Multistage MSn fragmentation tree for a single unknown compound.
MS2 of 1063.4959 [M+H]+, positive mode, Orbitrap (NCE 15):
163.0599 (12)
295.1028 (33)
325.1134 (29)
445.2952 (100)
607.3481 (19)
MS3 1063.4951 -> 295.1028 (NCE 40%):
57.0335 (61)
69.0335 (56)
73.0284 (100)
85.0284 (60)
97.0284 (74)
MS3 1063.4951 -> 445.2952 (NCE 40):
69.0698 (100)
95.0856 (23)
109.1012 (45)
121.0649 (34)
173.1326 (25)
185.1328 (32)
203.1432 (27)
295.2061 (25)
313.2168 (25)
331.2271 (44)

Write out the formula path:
C50H79O24+ -(C23H38O19)-> C27H41O5+
FORMULA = C50H78O24
CLASS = Steroidal glycosides
SMILES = CC1CCC2(OC1)OC1CC3C4CCC5CC(OC6OC(CO)C(OC7OC(CO)C(O)C(OC8OCC(O)C(O)C8O)C7OC7OC(CO)C(O)C(O)C7O)C(O)C6O)C(O)CC5(C)C4=CC(=O)C3(C)C1C2C
